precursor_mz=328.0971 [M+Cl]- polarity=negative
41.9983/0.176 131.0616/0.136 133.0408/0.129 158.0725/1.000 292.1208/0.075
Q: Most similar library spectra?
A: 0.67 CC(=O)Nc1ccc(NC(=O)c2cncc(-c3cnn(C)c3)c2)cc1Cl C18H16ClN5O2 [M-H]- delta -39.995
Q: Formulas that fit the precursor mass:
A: C16H15N5O (+0.1 ppm), C8H16F5N5O (+0.7 ppm), C10H20ClF4N3 (-1.7 ppm), C16H23NS2 (+1.7 ppm), C11H15F4N5 (+4.6 ppm); 11 CHNOPSFCl formulas within 5 ppm
Q: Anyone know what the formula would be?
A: C16H15N5O
Q: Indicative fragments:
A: 41.9983 = cyanate
Q: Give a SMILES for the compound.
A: c1(NC(=O)c2cncc(-c3cnn(C)c3)c2)ccnc(C)c1
Q: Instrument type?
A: Orbitrap ID-X
Q: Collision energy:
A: 60% (normalized)
